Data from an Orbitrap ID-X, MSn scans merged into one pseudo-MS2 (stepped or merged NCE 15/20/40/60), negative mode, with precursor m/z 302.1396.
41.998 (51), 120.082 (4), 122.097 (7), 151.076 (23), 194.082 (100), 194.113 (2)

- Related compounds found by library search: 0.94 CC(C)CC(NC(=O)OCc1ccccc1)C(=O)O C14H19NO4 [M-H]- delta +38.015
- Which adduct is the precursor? [M-H]-
- From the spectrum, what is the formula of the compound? C17H21NO4
- Major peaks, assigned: 194.082 C10H12NO3-, 151.076 C9H11O2-, 122.097 C8H12N-, 120.082 C8H10N-, 41.998 CNO-
- Count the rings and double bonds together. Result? 8
- Annotation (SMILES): O=C(NC(C(=O)O)C(C1CC1)C1CC1)OCc1ccccc1
